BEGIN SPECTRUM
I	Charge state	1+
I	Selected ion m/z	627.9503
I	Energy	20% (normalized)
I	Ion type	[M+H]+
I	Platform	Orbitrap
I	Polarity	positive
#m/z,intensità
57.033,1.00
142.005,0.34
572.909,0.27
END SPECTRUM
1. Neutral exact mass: 626.9433
2. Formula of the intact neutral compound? C24H17BrCl2FN3O5S
3. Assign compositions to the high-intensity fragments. 572.909 C21H13BrCl2FN2O5S+, 57.033 C3H5O+
4. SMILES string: CCC(=O)NS(=O)(=O)c1ccc(NC(=O)Cc2ccc(Br)c(Oc3cc(Cl)cc(C#N)c3)c2F)c(Cl)c1
5. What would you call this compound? Elsulfavirine
